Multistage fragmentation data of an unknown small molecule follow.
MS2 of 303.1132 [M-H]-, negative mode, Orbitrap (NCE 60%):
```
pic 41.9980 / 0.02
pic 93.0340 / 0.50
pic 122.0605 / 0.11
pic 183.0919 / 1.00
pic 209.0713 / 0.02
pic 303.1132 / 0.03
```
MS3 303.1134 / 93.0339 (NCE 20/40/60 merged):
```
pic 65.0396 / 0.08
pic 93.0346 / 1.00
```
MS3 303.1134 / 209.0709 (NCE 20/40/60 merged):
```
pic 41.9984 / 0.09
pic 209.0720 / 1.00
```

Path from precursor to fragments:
C19H15N2O2-, minus C13H10N2O gives C6H5O-
C19H15N2O2-, minus C6H6O gives C13H9N2O-
formula	C19H16N2O2
smiles	O=C(Nc1ccc(Cc2ccncc2)cc1)c1ccccc1O
